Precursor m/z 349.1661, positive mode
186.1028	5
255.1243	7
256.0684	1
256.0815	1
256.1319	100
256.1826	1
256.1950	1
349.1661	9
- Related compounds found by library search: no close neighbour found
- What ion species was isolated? [M+H]+
- Monoisotopic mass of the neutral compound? 348.1586
- Which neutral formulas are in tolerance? C20H20N4O2 (+0.6 ppm), C14H27F3O4S (+1.7 ppm), C10H26F2N6OS2 (+3.1 ppm); 31 CHNOPSFCl formulas within 5 ppm
- What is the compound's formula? C20H20N4O2
- What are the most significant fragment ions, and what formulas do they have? 255.1243 C14H15N4O+
- Groups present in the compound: benzene ring, imidazole
- Give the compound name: 6-[5-(1-PHENOXYETHYL)-1,2,4-OXADIAZOL-3-YL]-1-PROPYL-1H-1,3-BENZODIAZOLE
- Translate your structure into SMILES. CCCn1cnc2ccc(-c3noc(C(C)Oc4ccccc4)n3)cc21
- Which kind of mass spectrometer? Orbitrap ID-X
- Collision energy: 30% (normalized)
